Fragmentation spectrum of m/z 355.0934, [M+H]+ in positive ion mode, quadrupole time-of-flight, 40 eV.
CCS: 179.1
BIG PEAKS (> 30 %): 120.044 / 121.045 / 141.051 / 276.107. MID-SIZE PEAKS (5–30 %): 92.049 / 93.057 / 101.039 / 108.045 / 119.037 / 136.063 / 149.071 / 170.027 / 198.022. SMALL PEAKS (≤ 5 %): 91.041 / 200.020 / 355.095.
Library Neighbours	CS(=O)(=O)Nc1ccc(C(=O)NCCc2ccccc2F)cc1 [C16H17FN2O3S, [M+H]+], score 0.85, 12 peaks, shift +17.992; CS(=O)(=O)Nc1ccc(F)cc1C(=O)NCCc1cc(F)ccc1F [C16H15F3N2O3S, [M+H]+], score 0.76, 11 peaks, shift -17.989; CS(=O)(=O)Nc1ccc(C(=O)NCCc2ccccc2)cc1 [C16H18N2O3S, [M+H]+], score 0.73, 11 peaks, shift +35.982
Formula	C16H16F2N2O3S
Fragments	276.107 C15H14F2N2O+, 198.022 C8H8NO3S+, 141.051 C8H7F2+, 121.045 C8H6F+, 120.044 C7H6NO+, 119.037 C7H5NO+, 101.039 C8H5+, 92.049 C6H6N+
Smiles	c1(C(=O)NCCc2c(F)cccc2F)cccc(NS(C)(=O)=O)c1
